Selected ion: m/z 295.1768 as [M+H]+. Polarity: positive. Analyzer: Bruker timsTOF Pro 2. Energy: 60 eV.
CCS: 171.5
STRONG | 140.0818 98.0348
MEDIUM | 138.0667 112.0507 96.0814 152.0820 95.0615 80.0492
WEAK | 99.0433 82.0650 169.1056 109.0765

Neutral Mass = 294.1692
Precursor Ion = C14H23N4O3+
Fragments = 152.0820 C7H10N3O+; 140.0818 C6H10N3O+; 138.0667 C6H8N3O+; 112.0507 C4H6N3O+; 99.0433 C5H7O2+; 98.0348 C3H4N3O+; 96.0814 C6H10N+; 80.0492 C5H6N+
Formula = C14H22N4O3
Rdbe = 6
Groups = amide, piperidine
Smiles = O=C(COC1CCCC1)N1CCCC(c2nc(=O)[nH][nH]2)C1
Name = 5-{1-[2-(cyclopentyloxy)acetyl]piperidin-3-yl}-2,3-dihydro-1H-1,2,4-triazol-3-one
